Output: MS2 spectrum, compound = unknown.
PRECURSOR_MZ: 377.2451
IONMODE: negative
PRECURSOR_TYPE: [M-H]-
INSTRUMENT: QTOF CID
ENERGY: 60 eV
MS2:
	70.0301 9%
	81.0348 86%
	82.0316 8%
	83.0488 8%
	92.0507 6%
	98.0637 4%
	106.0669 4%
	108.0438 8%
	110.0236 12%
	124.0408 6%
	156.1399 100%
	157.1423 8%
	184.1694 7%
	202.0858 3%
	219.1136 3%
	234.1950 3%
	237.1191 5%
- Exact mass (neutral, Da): 378.2519
- What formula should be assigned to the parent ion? C21H33N2O4-
- What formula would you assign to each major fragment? 156.1399 C9H18NO-; 110.0236 C5H4NO2-; 81.0348 C5H5O-
- Which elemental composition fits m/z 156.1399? C9H18NO-
- Neutral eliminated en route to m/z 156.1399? C12H15NO3
- What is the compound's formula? C21H34N2O4
- Hydrogen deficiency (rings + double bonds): 6
- What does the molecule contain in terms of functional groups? amide, alcohol, piperidine, furan
- Name: N-{[1-(3-ethyl-4,4-dimethylpentanoyl)-4-hydroxypiperidin-4-yl]methyl}-3-methylfuran-2-carboxamide
- Top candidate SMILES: CCC(CC(=O)N1CCC(O)(CNC(=O)c2occc2C)CC1)C(C)(C)C
